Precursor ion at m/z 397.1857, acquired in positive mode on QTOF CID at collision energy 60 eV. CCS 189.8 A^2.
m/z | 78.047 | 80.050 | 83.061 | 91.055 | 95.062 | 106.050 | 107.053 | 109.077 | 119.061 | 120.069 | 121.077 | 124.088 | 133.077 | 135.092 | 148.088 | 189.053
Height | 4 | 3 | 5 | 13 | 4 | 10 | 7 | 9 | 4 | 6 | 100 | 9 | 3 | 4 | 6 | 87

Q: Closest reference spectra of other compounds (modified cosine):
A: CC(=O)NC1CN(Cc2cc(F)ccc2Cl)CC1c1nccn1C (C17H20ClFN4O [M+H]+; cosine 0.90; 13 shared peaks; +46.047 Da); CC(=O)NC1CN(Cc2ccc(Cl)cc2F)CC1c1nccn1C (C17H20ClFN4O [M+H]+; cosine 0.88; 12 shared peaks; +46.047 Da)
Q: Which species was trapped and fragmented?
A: [M+H]+
Q: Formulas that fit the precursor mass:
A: C15H33N4O2PS2 (+0.4 ppm), C10H26F2N6O8 (+1.0 ppm), C19H23F3N4O2 (+2.8 ppm), C17H34ClN2O2PS (+4.3 ppm), C18H25FN4O5 (-6.2 ppm); 104 CHNOPSFCl formulas within 10 ppm
Q: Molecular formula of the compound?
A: C19H23F3N4O2
Q: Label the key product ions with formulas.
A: 189.053 C9H8F3O+; 121.077 C7H9N2+; 120.069 C7H8N2+
Q: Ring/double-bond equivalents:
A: 9
Q: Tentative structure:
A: CC(=O)NC1CN(Cc2cccc(OCC(F)(F)F)c2)CC1c1nccn1C
